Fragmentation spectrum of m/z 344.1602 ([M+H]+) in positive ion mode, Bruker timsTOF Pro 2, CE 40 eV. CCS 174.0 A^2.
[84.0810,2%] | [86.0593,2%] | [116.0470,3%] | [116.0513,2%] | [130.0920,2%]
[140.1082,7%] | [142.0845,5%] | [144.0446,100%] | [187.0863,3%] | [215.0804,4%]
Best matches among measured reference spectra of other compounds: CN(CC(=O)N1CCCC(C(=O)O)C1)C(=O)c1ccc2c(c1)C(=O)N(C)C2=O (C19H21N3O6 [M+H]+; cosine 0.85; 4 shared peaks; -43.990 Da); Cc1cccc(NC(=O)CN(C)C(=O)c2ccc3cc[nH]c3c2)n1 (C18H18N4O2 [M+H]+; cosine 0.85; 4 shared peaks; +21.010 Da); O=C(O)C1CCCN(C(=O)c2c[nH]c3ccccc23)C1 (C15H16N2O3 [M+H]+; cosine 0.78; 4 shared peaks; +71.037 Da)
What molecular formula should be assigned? C18H21N3O4
Assign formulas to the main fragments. 215.0804 C12H11N2O2+; 187.0863 C11H11N2O+; 144.0446 C9H6NO+; 142.0845 C7H12NO2+; 140.1082 C8H14NO+
Any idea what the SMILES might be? CN(CC(=O)N1CCCC(C(=O)O)C1)C(=O)c1cccc(CC#N)c1
